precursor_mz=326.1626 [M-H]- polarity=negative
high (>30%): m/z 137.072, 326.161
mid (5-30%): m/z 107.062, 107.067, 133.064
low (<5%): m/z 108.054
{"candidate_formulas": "C17H21N5O2 (+1.1 ppm), C16H26ClN3O2 (-4.5 ppm), C11H26ClN5O4 (+7.8 ppm), C13H27ClFN3O3 (-8.0 ppm), C9H22FN7O5 (+9.9 ppm); 30 CHNOPSFCl formulas within 10 ppm", "formula": "C17H21N5O2", "fragments": "137.072 C7H9N2O-, 107.062 C6H7N2-", "smiles": "O=C(Nc1ccc(N2CCCC2)cn1)c1c[nH]nc1C1CCOC1", "instrument": "Bruker timsTOF Pro 2", "collision_energy": "20/40/60 eV combined", "ccs": "191.1"}
